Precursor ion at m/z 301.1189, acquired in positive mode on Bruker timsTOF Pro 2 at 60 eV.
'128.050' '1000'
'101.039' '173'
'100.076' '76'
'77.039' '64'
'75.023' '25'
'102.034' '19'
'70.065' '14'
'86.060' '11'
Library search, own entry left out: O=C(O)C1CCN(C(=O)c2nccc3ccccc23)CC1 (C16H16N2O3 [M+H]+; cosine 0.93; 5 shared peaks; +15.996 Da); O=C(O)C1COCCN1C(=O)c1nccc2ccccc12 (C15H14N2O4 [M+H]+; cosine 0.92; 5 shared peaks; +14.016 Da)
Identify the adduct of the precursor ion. [M+H]+
exact_mass_neutral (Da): 300.1110
From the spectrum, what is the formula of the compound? C16H16N2O4
Key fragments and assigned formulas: 128.050 C9H6N+; 100.076 C5H10NO+; 77.039 C6H5+
Fingerprint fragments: 100.076 = methylene-morpholinium; 77.039 = phenyl
Compute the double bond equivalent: 10
Predicted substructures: ester; amide; benzene ring; pyridine; morpholine
Annotated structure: O=C(OCC(=O)N1CCOCC1)c1ccc2ccccc2n1
Compound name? 2-(morpholin-4-yl)-2-oxoethyl quinoline-2-carboxylate
